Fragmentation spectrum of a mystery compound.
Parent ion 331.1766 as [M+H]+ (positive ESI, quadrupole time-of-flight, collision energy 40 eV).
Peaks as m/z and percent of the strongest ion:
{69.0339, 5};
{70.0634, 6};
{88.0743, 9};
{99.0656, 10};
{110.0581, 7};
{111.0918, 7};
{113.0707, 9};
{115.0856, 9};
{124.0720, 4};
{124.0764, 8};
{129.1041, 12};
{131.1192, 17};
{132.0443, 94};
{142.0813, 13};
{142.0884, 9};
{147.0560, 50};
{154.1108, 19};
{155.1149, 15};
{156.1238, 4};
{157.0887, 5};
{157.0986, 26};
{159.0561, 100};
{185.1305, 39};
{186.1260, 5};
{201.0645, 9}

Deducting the [M+H]+ adduct from the precursor gives 331.1766 - 1.0073 = 330.1693 Da.
Neutral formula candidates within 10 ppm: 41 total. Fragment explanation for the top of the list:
C17H22N4O3 +0.4 ppm, 90%
C10H22N10OS -1.7 ppm, 73%
C11H23N8O2P +3.5 ppm, 71%
C13H18N10O +8.5 ppm, 76%
The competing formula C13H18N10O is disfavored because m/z 157.0986, explained by C17H22N4O3 as C7H13N2O2+, is not a subformula ion of it.
Best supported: C17H22N4O3, mass error +0.4 ppm, RDBE 9.
Diagnostic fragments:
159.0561 C9H7N2O+, loss of C8H16N2O2
157.0986 C7H13N2O2+, loss of C10H10N2O
154.1108 C8H14N2O+, loss of C9H9N2O2
147.0560 C8H7N2O+, loss of C9H16N2O2
131.1192 C6H15N2O+, loss of C11H8N2O2
129.1041 C6H13N2O+, loss of C11H10N2O2
115.0856 C5H11N2O+, loss of C12H12N2O2
Substructure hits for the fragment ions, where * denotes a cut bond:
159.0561 *Cn1ncc(=O)c2ccccc21
157.0986 *C(=O)N1CCN(CCO)CC1
147.0560 *n1ncc(=O)c2ccccc21
131.1192 *N1CCN(CCO)CC1
It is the C17H22N4O3 compound drawn as O=C(CCn1ncc(=O)c2ccccc21)N1CCN(CCO)CC1.
